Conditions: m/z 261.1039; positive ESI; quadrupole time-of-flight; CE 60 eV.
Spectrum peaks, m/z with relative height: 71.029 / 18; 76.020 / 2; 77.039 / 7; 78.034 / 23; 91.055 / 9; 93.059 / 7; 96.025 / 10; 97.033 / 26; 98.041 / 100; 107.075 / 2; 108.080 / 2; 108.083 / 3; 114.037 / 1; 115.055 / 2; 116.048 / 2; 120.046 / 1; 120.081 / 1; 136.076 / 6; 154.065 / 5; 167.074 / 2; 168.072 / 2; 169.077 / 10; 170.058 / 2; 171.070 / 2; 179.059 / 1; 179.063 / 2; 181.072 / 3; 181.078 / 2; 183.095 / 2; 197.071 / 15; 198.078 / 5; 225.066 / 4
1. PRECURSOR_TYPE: [M+H]+
2. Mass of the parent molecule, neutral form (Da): 260.0961
3. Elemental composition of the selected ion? C14H14FN2O2+
4. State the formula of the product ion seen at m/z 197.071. C12H9N2O+
5. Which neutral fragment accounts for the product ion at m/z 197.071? C2H5FO
6. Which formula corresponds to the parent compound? C14H13FN2O2
7. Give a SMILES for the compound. n1ccc(C(=O)Nc2ccc(C)c(O)c2C)c(F)c1
